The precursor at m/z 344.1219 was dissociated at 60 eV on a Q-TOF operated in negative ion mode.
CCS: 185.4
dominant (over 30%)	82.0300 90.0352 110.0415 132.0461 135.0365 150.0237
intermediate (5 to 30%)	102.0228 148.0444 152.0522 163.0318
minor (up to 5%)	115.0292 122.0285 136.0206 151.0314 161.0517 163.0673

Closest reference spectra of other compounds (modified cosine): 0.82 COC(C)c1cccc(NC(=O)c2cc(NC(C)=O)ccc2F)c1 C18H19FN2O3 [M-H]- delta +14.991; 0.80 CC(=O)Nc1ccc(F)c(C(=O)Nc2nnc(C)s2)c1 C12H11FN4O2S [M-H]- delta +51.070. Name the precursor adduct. [M-H]-. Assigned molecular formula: C18H17F2N3O2. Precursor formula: C18H16F2N3O2-. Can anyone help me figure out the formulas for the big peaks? 163.0318 C8H4FN2O-; 150.0237 C7H3FN2O-; 135.0365 C7H4FN2-; 110.0415 C6H5FN-; 90.0352 C6H4N-. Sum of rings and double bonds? 11. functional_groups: amide, aniline nitrogen, benzene ring, aryl fluoride. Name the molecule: N-[2-(cyclopropylamino)-4-fluorophenyl]-5-acetamido-2-fluorobenzamide. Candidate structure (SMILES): CC(=O)Nc1ccc(F)c(C(=O)Nc2ccc(F)cc2NC2CC2)c1.
